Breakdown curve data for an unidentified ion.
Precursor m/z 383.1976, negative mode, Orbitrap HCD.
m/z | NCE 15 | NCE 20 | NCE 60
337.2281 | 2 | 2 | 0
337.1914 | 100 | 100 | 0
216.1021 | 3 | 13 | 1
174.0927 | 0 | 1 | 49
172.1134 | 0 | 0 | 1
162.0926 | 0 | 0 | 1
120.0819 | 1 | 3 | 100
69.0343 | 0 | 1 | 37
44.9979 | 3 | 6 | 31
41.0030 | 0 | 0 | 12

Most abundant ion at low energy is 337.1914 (C21H25N2O2-); at high energy it is 120.0819 (C8H10N-).
{"adduct": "[M+HCOO]-", "fragments": "337.1914 C21H25N2O2-, 216.1021 C13H14NO2-, 174.0927 C11H12NO-, 120.0819 C8H10N-, 69.0343 C4H5O-, 41.0030 C2HO-", "formula": "C21H26N2O2", "smiles": "Cc1ccc(NC(=O)CCCC(=O)Nc2ccc(C)c(C)c2)cc1C"}
